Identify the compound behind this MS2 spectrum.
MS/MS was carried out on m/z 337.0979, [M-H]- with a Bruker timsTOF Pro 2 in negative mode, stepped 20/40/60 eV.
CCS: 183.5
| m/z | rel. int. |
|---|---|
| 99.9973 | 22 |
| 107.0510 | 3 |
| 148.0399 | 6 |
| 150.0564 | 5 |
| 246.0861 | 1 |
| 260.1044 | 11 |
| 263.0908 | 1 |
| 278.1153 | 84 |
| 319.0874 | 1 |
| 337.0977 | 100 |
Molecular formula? C14H18N4O4S
Structural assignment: COc1ccc(CN(CCO)C(=O)Nc2nncs2)c(OC)c1
